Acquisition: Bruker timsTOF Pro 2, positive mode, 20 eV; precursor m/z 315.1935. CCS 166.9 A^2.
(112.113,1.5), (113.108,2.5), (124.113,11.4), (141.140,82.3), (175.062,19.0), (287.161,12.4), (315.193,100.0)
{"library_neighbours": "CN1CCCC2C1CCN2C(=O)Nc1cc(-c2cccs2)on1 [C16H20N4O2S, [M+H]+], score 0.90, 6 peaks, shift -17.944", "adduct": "[M+H]+", "formula": "C16H22N6O", "neutral_losses": "C2H4 (ethylene) to 287.161", "name": "1'-methyl-4-{4-methyl-octahydro-1H-pyrrolo[3,2-b]pyridine-1-carbonyl}-1H,1'H-3,4'-bipyrazole", "smiles": "C(=O)(c1c[nH]nc1-c1cnn(C)c1)N1CCC2C1CCCN2C"}
